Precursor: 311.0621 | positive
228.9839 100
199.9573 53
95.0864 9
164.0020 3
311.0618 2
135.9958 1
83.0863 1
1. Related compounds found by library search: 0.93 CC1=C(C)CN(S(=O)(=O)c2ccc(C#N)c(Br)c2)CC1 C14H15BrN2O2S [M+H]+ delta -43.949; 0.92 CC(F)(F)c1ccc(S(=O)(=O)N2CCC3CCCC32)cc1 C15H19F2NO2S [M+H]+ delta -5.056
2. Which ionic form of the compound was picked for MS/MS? [M+H]+
3. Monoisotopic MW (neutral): 310.0543
4. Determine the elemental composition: C14H15ClN2O2S
5. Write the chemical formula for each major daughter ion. 228.9839 C8H6ClN2O2S+, 199.9573 C7H3ClNO2S+, 95.0864 C7H11+
6. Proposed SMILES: CC1=C(C)CN(S(=O)(=O)c2ccc(C#N)cc2Cl)CC1
7. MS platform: Bruker timsTOF Pro 2
8. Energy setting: 20 eV
9. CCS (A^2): 167.3
